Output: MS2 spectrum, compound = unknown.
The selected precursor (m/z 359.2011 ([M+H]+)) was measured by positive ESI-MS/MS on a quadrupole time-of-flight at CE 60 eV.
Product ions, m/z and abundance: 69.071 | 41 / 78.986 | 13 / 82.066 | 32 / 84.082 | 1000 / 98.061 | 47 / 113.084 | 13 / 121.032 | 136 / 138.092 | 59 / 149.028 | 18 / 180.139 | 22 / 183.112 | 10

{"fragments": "138.092 C8H12NO+, 121.032 C4H9O2S+, 98.061 C5H8NO+, 84.082 C5H10N+, 69.071 C5H9+", "formula": "C17H30N2O4S", "rdbe": "4", "groups": "amide, piperidine", "smiles": "CC1CC(C(=O)N2CCCC(N(C)C(=O)CCCS(C)(=O)=O)C2)C1", "name": "4-methanesulfonyl-N-methyl-N-[1-(3-methylcyclobutanecarbonyl)piperidin-3-yl]butanamide"}
